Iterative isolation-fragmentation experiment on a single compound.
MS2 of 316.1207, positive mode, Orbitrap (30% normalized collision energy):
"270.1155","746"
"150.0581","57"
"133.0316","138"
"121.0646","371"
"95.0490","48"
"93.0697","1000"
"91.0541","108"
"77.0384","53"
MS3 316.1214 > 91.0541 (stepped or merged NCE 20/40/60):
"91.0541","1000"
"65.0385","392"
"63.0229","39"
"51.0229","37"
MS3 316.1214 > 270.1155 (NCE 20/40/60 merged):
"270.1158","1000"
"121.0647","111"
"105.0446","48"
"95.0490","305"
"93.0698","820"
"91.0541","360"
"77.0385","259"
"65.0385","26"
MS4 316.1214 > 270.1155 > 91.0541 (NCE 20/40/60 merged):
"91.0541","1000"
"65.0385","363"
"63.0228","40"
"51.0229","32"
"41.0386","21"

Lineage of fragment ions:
C14H22NO5S+ -(C7H15NO5S)-> C7H7+
C14H22NO5S+ -(CH2O2)-> C13H20NO3S+ -(C6H13NO3S)-> C7H7+
Which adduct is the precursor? [M+H]+
What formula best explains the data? C14H21NO5S
Write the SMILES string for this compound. O=C(O)C1(C(=O)NCC2CCS(=O)(=O)C2)CC2(CCC2)C1
